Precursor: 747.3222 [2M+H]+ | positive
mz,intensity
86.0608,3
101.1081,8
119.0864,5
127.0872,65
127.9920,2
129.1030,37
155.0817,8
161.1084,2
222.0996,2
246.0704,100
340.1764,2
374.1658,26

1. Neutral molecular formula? C18H23N5O2S
2. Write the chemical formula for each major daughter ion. 246.0704 C12H12N3OS+; 129.1030 C6H13N2O+; 127.0872 C6H11N2O+
3. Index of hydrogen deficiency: 10
4. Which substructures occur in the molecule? lactam, urea, benzene ring, piperazine
5. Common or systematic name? 2,4-dimethyl-3-oxo-N-[5-(2-phenylpropan-2-yl)-1,3,4-thiadiazol-2-yl]piperazine-1-carboxamide
6. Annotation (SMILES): CC1C(=O)N(C)CCN1C(=O)Nc1nnc(C(C)(C)c2ccccc2)s1
7. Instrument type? Bruker timsTOF Pro 2
8. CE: 60 eV
9. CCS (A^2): 278.1
